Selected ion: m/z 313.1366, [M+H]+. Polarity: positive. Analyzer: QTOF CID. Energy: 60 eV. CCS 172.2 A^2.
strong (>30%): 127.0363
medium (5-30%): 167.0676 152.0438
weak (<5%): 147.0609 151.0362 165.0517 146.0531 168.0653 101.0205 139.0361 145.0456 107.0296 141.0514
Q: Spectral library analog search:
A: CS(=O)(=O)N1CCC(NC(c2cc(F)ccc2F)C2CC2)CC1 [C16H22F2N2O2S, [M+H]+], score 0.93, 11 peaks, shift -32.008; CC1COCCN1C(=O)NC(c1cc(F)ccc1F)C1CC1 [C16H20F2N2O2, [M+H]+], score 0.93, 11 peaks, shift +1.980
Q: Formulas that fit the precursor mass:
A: C15H18F2N2O3 (+2.5 ppm), C9H19F2N6O2P (+5.8 ppm), C18H17FN2O2 (+6.1 ppm), C9H21ClN6O4 (-6.3 ppm), C10H21FN4O4S (+8.2 ppm); 40 CHNOPSFCl formulas within 10 ppm
Q: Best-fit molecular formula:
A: C15H18F2N2O3
Q: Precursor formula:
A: C15H19F2N2O3+
Q: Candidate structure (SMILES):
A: CC(CNC(=O)N1CCc2c(F)cc(F)cc2C1C)C(=O)O
